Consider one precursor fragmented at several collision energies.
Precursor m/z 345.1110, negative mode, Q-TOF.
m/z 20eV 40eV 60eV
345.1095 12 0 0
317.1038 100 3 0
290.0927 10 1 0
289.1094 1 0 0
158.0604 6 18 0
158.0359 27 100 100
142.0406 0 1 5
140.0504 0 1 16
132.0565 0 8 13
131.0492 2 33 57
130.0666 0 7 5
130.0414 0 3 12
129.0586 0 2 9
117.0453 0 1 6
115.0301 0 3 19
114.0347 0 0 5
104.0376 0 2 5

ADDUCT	[M-H]-
FRAGMENTS	158.0604 C10H8NO-, 140.0504 C10H6N-, 130.0414 C7H4N3-, 115.0301 C7H3N2-
FORMULA	C18H14N6O2
NAME	6-(furan-2-yl)-2-methyl-N-[4-(1H-1,2,3,4-tetrazol-1-yl)phenyl]pyridine-3-carboxamide
SMILES	Cc1nc(-c2ccco2)ccc1C(=O)Nc1ccc(-n2cnnn2)cc1
